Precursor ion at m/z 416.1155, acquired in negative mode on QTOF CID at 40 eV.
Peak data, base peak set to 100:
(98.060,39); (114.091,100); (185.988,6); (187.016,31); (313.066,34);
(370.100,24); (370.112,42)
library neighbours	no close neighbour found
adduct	[M+HCOO]-
candidate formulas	C14H26ClNO6S (+1.0 ppm), C17H23Cl2N3O2 (+1.5 ppm), C14H23ClFNO7 (+7.0 ppm), C12H21Cl2F2N7 (-8.2 ppm), C15H16F3N5O3 (-8.7 ppm); 105 CHNOPSFCl formulas within 10 ppm
formula	C17H23Cl2N3O2
fragments	370.112 C17H22Cl2N3O2-; 185.988 C8H6Cl2N-; 114.091 C6H12NO-; 98.060 C5H8NO-
neutral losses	CH2O2 (formic acid from the adduct) to 370.112
groups	alcohol, aniline nitrogen, urea, benzene ring, pyrrolidine, aryl chloride
smiles	CC(C)(O)C1CN(C(=O)NC2CCN(c3ccc(Cl)cc3Cl)C2)C1
